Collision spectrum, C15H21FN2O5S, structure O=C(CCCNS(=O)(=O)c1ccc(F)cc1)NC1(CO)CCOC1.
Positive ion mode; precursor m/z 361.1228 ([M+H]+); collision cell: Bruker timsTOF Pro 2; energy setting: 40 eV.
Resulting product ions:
s (30-100%)	95.029 158.992
m (5-30%)	71.049 101.060 118.087 83.049 86.060 123.036 243.060 160.987
w (0-5%)	244.044 75.023 100.075 111.025
